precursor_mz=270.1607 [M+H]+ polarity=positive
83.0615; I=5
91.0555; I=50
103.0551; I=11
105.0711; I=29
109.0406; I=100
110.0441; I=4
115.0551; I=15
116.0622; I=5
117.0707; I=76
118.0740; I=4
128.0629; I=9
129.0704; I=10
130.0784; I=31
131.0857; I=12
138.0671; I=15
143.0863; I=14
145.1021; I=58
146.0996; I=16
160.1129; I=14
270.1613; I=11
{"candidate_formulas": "C16H19N3O (+2.3 ppm), C9H16FN9 (+8.0 ppm), C11H25FNO3P (-8.1 ppm); 11 CHNOPSFCl formulas within 10 ppm", "formula": "C16H19N3O", "precursor_ion": "C16H20N3O+", "fragments": "145.1021 C11H13+, 117.0707 C9H9+, 109.0406 C5H5N2O+", "diagnostic_ions": "91.0555 = benzyl/tropylium", "groups": "amide, benzene ring, pyrrolidine, pyrazole", "smiles": "c1ccc(C2CCN(C(=O)c3ccnn3C)C2C)cc1", "instrument": "Bruker timsTOF Pro 2", "collision_energy": "40 eV", "ccs": "168.7"}
